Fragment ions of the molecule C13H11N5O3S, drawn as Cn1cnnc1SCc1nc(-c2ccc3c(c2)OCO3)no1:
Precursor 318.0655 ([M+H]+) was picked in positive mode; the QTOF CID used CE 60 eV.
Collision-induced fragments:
74.0062   28, 84.0560   37 C3H6N3+, 121.0299   9 C7H5O2+, 128.0282   100 C4H6N3S+, 133.0294   7, 146.0248   27, 147.0318   17, 156.0226   15, 161.0357   40 C8H5N2O2+, 162.0431   21, 172.0401   38 C10H6NO2+, 173.0466   26.
Ion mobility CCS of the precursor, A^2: 172.0
